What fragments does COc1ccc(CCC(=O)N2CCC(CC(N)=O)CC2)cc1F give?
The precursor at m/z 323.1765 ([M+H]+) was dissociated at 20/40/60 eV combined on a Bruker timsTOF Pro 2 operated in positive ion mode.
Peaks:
mass	Height
323.177	999
153.071	22
143.118	808
139.056	822
138.049	20
126.092	984
125.108	40
105.034	33
96.038	22
83.050	75
82.066	462
77.039	37
